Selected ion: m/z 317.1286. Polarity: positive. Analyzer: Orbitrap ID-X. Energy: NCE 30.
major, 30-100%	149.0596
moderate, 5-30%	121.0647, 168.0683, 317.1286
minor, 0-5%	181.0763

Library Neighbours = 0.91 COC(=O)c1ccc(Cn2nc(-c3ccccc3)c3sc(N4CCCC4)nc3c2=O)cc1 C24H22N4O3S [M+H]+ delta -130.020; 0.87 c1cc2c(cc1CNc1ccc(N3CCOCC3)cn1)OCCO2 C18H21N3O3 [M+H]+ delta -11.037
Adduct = [M+H]+
Formula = C20H16N2O2
Groups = ester, benzene ring, imidazole
Smiles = CC(=O)Oc1ccc(Cn2cnc3cc4ccccc4cc32)cc1
